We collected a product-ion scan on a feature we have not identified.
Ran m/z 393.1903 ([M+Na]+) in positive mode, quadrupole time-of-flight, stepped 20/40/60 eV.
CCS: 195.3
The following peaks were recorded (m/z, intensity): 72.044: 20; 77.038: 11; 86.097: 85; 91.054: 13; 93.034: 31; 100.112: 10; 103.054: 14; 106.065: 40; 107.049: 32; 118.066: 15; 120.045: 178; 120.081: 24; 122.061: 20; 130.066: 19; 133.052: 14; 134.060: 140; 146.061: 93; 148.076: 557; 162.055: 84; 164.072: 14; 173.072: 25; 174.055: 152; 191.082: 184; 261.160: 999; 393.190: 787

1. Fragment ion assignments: 261.160 C15H21N2O2+; 191.082 C10H11N2O2+; 174.055 C10H8NO2+; 148.076 C9H10NO+; 120.045 C7H6NO+
2. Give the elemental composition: C20H26N4O3
3. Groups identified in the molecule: amide; aniline nitrogen; benzene ring
4. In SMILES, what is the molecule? CCC(CC)NC(=O)C1CN(Cc2noc(C3CC3)n2)c2ccccc2O1
